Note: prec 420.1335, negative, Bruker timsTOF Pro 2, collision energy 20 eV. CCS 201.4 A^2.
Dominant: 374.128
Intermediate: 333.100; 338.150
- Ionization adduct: [M+HCOO]-
- Fragment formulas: 374.128 C19H21ClN3O3-; 338.150 C19H20N3O3-; 333.100 C17H18ClN2O3-
- Propose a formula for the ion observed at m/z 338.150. C19H20N3O3-
- Neutral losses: CH2O2 (formic acid from the adduct) to 374.128
- what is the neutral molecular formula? C19H22ClN3O3
- What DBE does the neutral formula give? 10
- SMILES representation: Cc1ccccc1C(=O)NC1CCN(C(=O)Cc2c(C)noc2Cl)CC1
